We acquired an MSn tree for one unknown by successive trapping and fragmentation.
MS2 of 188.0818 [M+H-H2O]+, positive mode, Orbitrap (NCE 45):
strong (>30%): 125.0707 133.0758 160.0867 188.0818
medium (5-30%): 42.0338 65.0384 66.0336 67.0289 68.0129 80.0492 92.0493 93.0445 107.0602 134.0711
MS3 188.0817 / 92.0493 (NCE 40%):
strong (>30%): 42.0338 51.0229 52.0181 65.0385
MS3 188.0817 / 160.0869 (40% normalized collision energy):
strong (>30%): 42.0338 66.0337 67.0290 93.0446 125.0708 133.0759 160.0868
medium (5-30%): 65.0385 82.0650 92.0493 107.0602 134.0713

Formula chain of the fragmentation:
C10H10N3O+, minus CO gives C9H10N3+
1. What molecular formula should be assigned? C10H11N3O2
2. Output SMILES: Cc1cc(C)n2nc(C)c(C(=O)O)c2n1
